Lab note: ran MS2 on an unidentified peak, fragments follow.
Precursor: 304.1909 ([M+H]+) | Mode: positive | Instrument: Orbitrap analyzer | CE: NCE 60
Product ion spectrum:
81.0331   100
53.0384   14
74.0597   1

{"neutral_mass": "303.1834", "precursor_ion": "C18H26NO3+", "fragments": "81.0331 C5H5O+; 53.0384 C4H5+", "formula": "C18H25NO3", "rdbe": "7", "groups": "alcohol; secondary amine; benzene ring; furan", "smiles": "Cc1ccc(C(C)C)c(OCC(O)CNCc2ccco2)c1"}
